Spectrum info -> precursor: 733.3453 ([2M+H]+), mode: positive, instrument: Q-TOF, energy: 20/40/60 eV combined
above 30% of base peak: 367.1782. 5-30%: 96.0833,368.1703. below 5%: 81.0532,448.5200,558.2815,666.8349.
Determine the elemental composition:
C20H22N4O3
Top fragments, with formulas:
367.1782 C20H23N4O3+
Output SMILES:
CN1CCC(N(Cc2ccco2)C(=O)c2n[nH]c3ccccc3c2=O)CC1
